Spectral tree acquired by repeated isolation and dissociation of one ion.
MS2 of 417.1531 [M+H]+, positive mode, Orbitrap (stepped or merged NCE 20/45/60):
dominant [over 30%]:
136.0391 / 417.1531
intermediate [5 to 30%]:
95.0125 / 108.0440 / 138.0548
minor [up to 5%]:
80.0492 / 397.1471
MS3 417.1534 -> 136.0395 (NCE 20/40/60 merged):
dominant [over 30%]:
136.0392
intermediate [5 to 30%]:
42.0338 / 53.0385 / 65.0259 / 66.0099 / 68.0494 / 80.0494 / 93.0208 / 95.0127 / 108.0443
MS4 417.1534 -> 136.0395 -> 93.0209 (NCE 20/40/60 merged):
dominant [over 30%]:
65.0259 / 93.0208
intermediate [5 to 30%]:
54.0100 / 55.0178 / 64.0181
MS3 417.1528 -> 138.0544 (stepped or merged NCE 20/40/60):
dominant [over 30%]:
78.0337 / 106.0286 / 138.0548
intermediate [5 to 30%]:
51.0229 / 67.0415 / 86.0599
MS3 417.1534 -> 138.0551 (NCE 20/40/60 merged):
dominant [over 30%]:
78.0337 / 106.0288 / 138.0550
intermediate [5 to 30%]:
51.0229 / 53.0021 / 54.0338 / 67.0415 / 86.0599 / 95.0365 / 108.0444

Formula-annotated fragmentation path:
C21H20F3N4O2+ -(C14H14F3N3)-> C7H6NO2+ -(C2H3O)-> C5H3NO+
C21H20F3N4O2+ -(C14H12F3N3)-> C7H8NO2+
C21H20F3N4O2+ -(C14H12F3N3)-> C7H8NO2+
Q: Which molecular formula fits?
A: C21H19F3N4O2
Q: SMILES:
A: COc1ccc(C(=O)N2CCCn3nc(-c4ccc(C(F)(F)F)cc4)cc3C2)cn1
Q: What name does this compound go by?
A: 2-METHOXY-5-{2-[4-(TRIFLUOROMETHYL)PHENYL]-4H,5H,6H,7H,8H-PYRAZOLO[1,5-A][1,4]DIAZEPINE-5-CARBONYL}PYRIDINE
